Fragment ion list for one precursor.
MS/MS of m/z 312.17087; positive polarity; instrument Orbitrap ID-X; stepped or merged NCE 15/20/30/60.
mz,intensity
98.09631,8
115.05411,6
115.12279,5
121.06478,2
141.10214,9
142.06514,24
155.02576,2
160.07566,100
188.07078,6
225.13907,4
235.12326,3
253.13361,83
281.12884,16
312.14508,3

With [M+H]+ as the ion type, we get M = 312.17087 - 1.0073 = 311.1636.
A 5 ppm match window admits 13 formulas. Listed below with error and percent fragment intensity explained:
C9H23FN7O2P +0.3 ppm, 96%
C18H21N3O2 +0.7 ppm, 99%
C8H19F2N9O2 +2.0 ppm, 98%
C15H22FN3O3 -3.0 ppm, 87%
C13H22ClN7 +3.4 ppm, 82%
Top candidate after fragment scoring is C18H21N3O2 at +0.7 ppm with RDBE 10.
The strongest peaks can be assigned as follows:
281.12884 C17H17N2O2+, loss of methylamine (CH5N)
253.13361 C16H17N2O+, loss of C2H5NO
235.12326 C16H15N2+, loss of C2H7NO2
225.13907 C15H17N2+, loss of C3H5NO2
142.06514 C10H8N+, loss of C8H14N2O2
141.10214 C7H13N2O+, loss of C11H9NO
115.12279 C6H15N2+, loss of C12H7NO2
98.09631 C6H12N+, loss of C12H10N2O2
Likely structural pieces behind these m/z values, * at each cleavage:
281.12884 *C(=O)C1(NC(=O)c2cc(C)c3ccccc3n2)CCCC1
253.13361 *C1(NC(=O)c2cc(C)c3ccccc3n2)CCCC1
142.06514 *c1cc(C)c2ccccc2n1
141.10214 *NC1(C(=O)NC)CCCC1
The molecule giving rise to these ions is CNC(=O)C1(NC(=O)c2cc(C)c3ccccc3n2)CCCC1 (C18H21N3O2).
